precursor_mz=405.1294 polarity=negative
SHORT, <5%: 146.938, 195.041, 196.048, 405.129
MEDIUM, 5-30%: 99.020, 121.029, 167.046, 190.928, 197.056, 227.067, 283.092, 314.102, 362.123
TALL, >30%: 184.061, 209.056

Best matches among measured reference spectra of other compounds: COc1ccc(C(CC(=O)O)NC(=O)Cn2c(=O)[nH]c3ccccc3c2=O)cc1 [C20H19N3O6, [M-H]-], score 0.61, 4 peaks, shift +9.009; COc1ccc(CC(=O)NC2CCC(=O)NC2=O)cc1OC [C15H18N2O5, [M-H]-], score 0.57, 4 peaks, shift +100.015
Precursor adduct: [M-H]-
Formula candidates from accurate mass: C16H26ClF3O6 (-0.8 ppm), C19H21F2N4O2P (-0.8 ppm), C19H22N2O8 (-2.3 ppm), C12H27FN4O6S2 (+2.6 ppm), C21H24F2N2S2 (+4.4 ppm); 85 CHNOPSFCl formulas within 5 ppm
Predicted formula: C19H22N2O8
Key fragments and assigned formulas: 227.067 C9H11N2O5-; 209.056 C9H9N2O4-; 184.061 C8H10NO4-
What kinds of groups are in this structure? ester, lactam, alcohol, benzene ring, piperazine
Annotated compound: Bicyclomycin benzoate
Give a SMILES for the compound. C=C1CCOC2(C(O)C(C)(O)COC(=O)c3ccccc3)NC(=O)C1(O)NC2=O
Instrument: Orbitrap ID-X
Energy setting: 15% (normalized)
